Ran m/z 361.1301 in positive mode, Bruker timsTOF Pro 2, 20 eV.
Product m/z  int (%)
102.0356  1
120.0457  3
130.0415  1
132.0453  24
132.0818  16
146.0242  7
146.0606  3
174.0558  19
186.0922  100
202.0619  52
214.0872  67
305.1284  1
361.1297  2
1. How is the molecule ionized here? [M+H-NH3]+
2. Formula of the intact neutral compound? C20H19N5O3
3. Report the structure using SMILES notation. NC(=O)C1Cc2ccccc2CN1C(=O)CCn1nnc2ccccc2c1=O
